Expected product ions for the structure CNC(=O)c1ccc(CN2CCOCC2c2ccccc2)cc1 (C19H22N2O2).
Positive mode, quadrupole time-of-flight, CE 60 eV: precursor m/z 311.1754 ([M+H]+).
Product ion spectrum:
77.0389 6 C6H5+
79.0546 2 C6H7+
89.0389 3 C7H5+
90.0470 12 C7H6+
91.0547 11 C7H7+
105.0576 3 C7H7N+
107.0499 7 C7H7O+
118.0421 8 C8H6O+
119.0736 5 C8H9N+
120.0817 100 C8H10N+
CCS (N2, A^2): 179.4
